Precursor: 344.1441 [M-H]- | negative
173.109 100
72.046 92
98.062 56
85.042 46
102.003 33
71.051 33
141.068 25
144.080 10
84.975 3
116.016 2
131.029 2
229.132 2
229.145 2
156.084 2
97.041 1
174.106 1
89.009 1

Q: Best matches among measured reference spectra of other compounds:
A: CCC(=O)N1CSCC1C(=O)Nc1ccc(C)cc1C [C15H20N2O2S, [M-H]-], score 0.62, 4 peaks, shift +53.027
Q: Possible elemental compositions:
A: C9H25FN7O2PS (+0.5 ppm), C18H23N3O2S (+0.8 ppm), C11H23N9S2 (-1.2 ppm), C13H18F3N7O (-3.2 ppm), C13H23F4N3OS (+4.6 ppm); 57 CHNOPSFCl formulas within 10 ppm
Q: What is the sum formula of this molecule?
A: C18H23N3O2S
Q: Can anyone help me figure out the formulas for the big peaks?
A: 173.109 C11H13N2-; 144.080 C10H10N-; 141.068 C6H9N2O2-; 102.003 C3H4NOS-; 98.062 C5H8NO-; 72.046 C3H6NO-; 71.051 C4H7O-
Q: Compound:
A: N-[2-(6-methyl-1H-indol-3-yl)ethyl]-3-propanoyl-1,3-thiazolidine-4-carboxamide
Q: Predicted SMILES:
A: CCC(=O)N1CSCC1C(=O)NCCc1c[nH]c2cc(C)ccc12
Q: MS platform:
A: Bruker timsTOF Pro 2
Q: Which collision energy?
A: 60 eV
Q: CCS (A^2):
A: 175.9
